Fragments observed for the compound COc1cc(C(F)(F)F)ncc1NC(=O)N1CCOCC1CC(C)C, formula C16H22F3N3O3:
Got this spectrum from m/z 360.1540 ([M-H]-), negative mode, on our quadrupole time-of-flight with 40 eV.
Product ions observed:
175.025 / 7, 176.020 / 100, 187.013 / 11, 188.033 / 6, 189.029 / 20, 191.044 / 9, 201.999 / 3, 203.008 / 76, 216.050 / 4, 217.022 / 5, 229.060 / 37, 244.094 / 2, 271.106 / 4, 272.115 / 10, 360.156 / 5
